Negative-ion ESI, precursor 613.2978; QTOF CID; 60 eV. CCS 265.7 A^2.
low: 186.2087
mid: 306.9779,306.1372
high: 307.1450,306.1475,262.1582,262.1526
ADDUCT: [2M-H]-
FORMULA: C15H21N3O4
PRECURSOR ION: C30H41N6O8-
RDBE: 7
